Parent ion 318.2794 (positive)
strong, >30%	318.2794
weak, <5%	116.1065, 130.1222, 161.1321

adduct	[M+H]+
formula	C21H35NO
precursor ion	C21H36NO+
groups	tertiary amine; benzene ring; morpholine
name	Amorolfine
smiles	C1C(C)OC(C)CN1CC(C)Cc1ccc(C(C)(C)CC)cc1
instrument	Orbitrap ID-X
collision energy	NCE 20%
